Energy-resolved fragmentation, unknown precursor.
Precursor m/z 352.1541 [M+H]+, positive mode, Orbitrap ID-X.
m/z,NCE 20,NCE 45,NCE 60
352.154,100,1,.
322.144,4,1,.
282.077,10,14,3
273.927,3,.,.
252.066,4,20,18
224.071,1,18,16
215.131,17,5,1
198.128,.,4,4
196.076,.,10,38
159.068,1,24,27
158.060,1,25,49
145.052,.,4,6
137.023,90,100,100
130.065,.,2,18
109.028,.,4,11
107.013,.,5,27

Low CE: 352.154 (C21H22NO4+) most intense. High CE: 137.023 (C7H5O3+) most intense.
Peak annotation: 282.077 C16H12NO4+, 252.066 C15H10NO3+, 224.071 C14H10NO2+, 215.131 C14H17NO+, 196.076 C13H10NO+, 159.068 C10H9NO+, 158.060 C10H8NO+, 137.023 C7H5O3+
Identify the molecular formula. C21H21NO4
Structure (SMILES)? CCCCCN1C(=O)C2(COc3cc4c(cc32)OCO4)c2ccccc21
